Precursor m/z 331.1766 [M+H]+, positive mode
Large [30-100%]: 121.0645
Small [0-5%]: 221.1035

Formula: C17H22N4O3
Fragments: 121.0645 C8H9O+
Smiles: COc1ccc(Cn2ccc(NC(=O)N3CCOC(C)C3)n2)cc1
Instrument: Orbitrap ID-X
Collision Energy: NCE 30
